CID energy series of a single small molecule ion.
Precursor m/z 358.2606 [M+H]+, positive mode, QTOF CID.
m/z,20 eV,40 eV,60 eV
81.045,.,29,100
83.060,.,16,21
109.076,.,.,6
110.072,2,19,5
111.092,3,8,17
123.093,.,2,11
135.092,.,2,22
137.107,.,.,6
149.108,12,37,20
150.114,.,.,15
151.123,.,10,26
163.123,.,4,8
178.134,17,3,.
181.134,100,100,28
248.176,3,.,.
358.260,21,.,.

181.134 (C10H17N2O+) is most intense at low collision energy but is overtaken by 81.045 (C4H5N2+) at high collision energy.
Q: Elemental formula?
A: C20H31N5O
Q: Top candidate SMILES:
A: Cc1nn(C)c(C)c1C1OCCC1CNCc1ccnn1C1CCCC1
Q: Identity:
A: [(1-cyclopentyl-1H-pyrazol-5-yl)methyl]({[(2S,3R)-2-(1,3,5-trimethyl-1H-pyrazol-4-yl)oxolan-3-yl]methyl})amine
